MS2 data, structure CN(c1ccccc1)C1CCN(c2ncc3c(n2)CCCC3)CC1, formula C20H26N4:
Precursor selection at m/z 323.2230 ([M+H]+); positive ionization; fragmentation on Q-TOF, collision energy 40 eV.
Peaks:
133.0764:3 162.1031:100 188.1188:35 214.1343:2 216.1500:45
